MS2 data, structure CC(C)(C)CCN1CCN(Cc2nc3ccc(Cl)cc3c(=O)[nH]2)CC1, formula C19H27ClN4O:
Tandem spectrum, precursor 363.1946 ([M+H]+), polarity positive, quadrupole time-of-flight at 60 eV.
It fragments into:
```text
#1 70.0655  0.235 (C4H8N+)
#2 82.0655  0.028 (C5H8N+)
#3 83.0604  0.033 (C4H7N2+)
#4 84.0812  1.000 (C5H10N+)
#5 85.1018  0.058 (C6H13+)
#6 97.0764  0.119 (C5H9N2+)
#7 98.0841  0.527 (C5H10N2+)
#8 111.0929  0.036 (C6H11N2+)
#9 112.1000  0.282 (C6H12N2+)
#10 125.1069  0.031 (C7H13N2+)
#11 127.1233  0.848 (C7H15N2+)
#12 140.1440  0.737 (C9H18N+)
#13 166.0063  0.033
#14 181.0165  0.039 (C8H6ClN2O+)
#15 181.1711  0.029 (C11H21N2+)
#16 183.1869  0.422 (C11H23N2+)
```
